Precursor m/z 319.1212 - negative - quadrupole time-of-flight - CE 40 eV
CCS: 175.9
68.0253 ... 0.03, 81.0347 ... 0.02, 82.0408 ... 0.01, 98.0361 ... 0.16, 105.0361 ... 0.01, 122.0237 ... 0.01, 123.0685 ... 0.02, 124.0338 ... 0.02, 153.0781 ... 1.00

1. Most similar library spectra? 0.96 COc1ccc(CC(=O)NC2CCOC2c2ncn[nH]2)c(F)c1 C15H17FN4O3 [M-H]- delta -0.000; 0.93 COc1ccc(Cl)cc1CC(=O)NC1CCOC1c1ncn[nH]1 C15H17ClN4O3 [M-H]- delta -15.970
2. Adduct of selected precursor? [M-H]-
3. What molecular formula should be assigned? C15H17FN4O3
4. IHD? 9
5. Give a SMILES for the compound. Fc1ccc(OC)c(CC(=O)NC2CCOC2c2ncn[nH]2)c1
